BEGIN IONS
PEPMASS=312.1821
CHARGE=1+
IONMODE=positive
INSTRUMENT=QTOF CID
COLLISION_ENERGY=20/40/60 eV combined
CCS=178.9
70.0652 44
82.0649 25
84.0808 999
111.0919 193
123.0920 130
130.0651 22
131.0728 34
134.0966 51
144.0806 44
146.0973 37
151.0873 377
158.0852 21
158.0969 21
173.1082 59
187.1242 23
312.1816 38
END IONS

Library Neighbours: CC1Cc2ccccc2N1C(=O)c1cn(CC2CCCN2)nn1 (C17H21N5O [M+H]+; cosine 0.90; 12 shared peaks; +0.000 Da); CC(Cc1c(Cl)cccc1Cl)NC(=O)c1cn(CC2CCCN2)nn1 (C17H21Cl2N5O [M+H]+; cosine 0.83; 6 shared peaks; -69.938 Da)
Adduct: [M+H]+
Formula: C17H21N5O
Fragments: 144.0806 C10H10N+, 134.0966 C9H12N+, 131.0728 C9H9N+, 84.0808 C5H10N+, 70.0652 C4H8N+
Diagnostic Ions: 70.0652 = pyrrolinium (proline/pyrrolidine immonium)
Groups: amide; secondary amine; benzene ring; pyrrolidine
Smiles: Cc1ccc2c(c1)CCN2C(=O)c1cn(CC2CCCN2)nn1
